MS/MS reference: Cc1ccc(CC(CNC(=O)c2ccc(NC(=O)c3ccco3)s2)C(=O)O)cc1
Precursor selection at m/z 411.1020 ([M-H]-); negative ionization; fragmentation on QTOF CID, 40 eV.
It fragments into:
67.019,"2"
80.980,"2"
97.000,"3"
123.987,"14"
192.012,"100"
192.102,"3"
235.018,"2"
CCS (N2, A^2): 196.3
